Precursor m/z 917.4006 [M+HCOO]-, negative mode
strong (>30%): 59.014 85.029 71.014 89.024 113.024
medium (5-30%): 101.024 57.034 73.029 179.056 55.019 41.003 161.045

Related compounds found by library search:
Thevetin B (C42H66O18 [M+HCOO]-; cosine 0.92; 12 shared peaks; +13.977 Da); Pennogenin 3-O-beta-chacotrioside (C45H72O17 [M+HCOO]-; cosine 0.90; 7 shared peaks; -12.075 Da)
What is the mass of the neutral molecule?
872.4042
From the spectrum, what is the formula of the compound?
C42H64O19
Annotate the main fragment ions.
113.024 C5H5O3-; 89.024 C3H5O3-; 85.029 C4H5O2-; 71.014 C3H3O2-; 59.014 C2H3O2-
Which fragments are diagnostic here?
113.024 = hexuronic-acid or hexose ring fragment, 59.014 = acetate or sugar cross-ring ion
Double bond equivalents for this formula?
11
How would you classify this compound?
Steroid lactones
Biosynthetic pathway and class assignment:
Terpenoids > Steroids > Cardenolides
Substructure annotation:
lactone, aldehyde, alcohol, methoxy, glycoside, steroid-type tetracycle
Candidate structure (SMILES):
COC1C(O)C(OC2CCC3(C=O)C(CCC4C3CCC3(C)C(C5=CC(=O)OC5)CCC43O)C2)OC(C)C1OC1OC(COC2OC(CO)C(O)C(O)C2O)C(O)C(O)C1O
Name:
Thevetin A
List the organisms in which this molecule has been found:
Thevetia peruviana, Thevetia neriifolia
Instrument:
Orbitrap ID-X, MSn scans merged into one pseudo-MS2
Collision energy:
NCE 20/30/40/60 merged
